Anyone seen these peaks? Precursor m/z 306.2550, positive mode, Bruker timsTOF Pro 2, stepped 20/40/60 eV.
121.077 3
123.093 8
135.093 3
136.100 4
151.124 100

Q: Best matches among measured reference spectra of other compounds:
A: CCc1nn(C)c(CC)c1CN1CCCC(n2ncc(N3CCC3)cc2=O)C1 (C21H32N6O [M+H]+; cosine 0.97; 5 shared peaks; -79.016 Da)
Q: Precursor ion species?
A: [M+H]+
Q: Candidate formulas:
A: C16H36NO2P (-2.1 ppm), C18H31N3O (+3.3 ppm), C11H28FN9 (+8.4 ppm); 6 CHNOPSFCl formulas within 10 ppm
Q: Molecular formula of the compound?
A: C18H31N3O
Q: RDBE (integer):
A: 5
Q: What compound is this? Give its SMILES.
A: CCc1nn(C)c(CC)c1CN1CC(C)(C)C1C1CCCO1
Q: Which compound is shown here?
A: 4-{[3,3-dimethyl-2-(oxolan-2-yl)azetidin-1-yl]methyl}-3,5-diethyl-1-methyl-1H-pyrazole
